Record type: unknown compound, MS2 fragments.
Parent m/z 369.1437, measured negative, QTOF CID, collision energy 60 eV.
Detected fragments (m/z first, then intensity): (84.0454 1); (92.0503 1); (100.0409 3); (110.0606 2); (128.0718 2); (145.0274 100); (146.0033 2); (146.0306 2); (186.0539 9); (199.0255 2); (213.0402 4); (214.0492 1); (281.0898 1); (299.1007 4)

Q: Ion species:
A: [M-H]-
Q: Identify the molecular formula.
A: C18H21F3N2O3
Q: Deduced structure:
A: CC(=O)N1CC(O)CC1C(=O)NC1(c2cccc(C(F)(F)F)c2)CCC1
